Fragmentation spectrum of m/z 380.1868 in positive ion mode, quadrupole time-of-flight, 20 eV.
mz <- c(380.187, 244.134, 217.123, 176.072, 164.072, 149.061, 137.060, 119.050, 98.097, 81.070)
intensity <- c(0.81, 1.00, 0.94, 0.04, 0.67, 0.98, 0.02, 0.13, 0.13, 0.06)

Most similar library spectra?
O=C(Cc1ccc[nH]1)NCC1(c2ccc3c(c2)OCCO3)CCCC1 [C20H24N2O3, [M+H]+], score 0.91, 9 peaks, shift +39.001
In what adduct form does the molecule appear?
[M+H]+
State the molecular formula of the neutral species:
C23H25NO4
RDBE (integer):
12
Structure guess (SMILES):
O1c2ccccc2CC1C(=O)NCC1(c2ccc3c(c2)OCCO3)CCCC1
